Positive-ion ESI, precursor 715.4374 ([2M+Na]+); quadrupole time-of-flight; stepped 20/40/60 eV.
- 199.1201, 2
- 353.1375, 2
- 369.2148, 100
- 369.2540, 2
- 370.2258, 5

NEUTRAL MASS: 346.2256
FORMULA: C20H30N2O3
RDBE: 7
GROUPS: amide; phenol; alcohol; tertiary amine; benzene ring
SMILES: CCN(C(=O)CN(Cc1cccc(O)c1)C1CCC(O)CC1)C1CC1
